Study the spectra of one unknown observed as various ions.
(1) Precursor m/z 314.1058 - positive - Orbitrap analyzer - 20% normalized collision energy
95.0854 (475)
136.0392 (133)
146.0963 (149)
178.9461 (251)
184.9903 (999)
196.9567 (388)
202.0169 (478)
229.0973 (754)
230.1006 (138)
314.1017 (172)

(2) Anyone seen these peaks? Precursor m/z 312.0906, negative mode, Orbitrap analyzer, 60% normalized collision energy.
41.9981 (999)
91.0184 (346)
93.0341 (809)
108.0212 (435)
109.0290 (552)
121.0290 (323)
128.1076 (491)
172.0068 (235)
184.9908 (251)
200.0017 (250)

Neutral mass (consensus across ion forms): 313.0985 from 314.1058 as [M+H]+; 313.0979 from 312.0906 as [M-H]-
1. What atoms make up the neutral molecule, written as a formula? C14H19NO5S
2. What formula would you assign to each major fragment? from the [M-H]- precursor, 128.1076 C7H14NO-; 109.0290 C6H5O2-; 108.0212 C6H4O2-; 93.0341 C6H5O-; 41.9981 CNO-
3. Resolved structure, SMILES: CC(C)C(C)CC(=O)NS(=O)(=O)c1ccc2c(c1)OCO2
